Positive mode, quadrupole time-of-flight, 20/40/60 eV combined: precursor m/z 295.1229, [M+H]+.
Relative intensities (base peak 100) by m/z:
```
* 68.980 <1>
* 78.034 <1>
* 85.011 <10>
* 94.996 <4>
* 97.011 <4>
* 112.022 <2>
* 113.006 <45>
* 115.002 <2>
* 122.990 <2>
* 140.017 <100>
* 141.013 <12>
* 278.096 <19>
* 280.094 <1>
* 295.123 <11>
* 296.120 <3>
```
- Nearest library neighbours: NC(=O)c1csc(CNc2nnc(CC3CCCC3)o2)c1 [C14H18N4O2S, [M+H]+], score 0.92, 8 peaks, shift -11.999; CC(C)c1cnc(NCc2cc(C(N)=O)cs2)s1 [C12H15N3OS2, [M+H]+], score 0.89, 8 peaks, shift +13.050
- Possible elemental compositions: C13H18N4O2S (+2.0 ppm), C11H20FN2O4P (+3.9 ppm), C12H23ClN2O2S (-4.3 ppm); 31 CHNOPSFCl formulas within 10 ppm
- What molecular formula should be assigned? C13H18N4O2S
- Identify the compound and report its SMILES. CC(C)(C)Cc1nnc(NCc2cc(C(N)=O)cs2)o1
